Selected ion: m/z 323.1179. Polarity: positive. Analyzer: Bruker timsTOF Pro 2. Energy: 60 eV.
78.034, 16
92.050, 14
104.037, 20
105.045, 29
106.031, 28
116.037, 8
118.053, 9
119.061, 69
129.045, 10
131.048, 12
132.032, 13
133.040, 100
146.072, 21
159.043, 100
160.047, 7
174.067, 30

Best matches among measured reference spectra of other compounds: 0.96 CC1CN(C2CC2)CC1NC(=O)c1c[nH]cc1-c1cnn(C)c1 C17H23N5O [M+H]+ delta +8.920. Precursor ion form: [M+H]+. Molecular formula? C14H18N4O3S. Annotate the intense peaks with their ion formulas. 174.067 C9H8N3O+, 133.040 C7H5N2O+, 119.061 C7H7N2+, 106.031 C3H8NOS+, 105.045 C6H5N2+. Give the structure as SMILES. CC1CN(C(=O)c2c[nH]cc2-c2cnn(C)c2)CCS1(=O)=O.
